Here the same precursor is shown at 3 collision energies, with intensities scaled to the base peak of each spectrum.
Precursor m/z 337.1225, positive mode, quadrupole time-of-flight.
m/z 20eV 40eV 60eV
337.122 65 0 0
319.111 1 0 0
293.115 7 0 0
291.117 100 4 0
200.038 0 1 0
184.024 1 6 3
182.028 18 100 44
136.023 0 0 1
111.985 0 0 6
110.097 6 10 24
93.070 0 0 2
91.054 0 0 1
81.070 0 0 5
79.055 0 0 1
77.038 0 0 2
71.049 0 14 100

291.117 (C15H19N2O2S+) is most intense at low collision energy but is overtaken by 71.049 (C4H7O+) at high collision energy.
Adduct	[M+H]+
Formula	C16H20N2O4S
Smiles	O=C(O)C1C2CCCC2CN1C(=O)c1csc(C2CCCO2)n1
